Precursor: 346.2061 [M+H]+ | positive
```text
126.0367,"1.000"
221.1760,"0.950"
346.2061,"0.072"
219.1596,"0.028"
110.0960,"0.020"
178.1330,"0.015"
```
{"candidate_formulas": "C18H27N5S (+0.3 ppm), C19H33Cl2N (-0.5 ppm), C14H30ClF2N3O2 (-1.8 ppm), C17H31NO4S (+4.2 ppm); 13 CHNOPSFCl formulas within 5 ppm", "formula": "C18H27N5S", "rdbe": "8", "smiles": "C(c1sc(C)nc1C)N1CCN(c2ccc(C(C)(C)C)nn2)CC1", "instrument": "Orbitrap ID-X", "collision_energy": "30% (normalized)"}
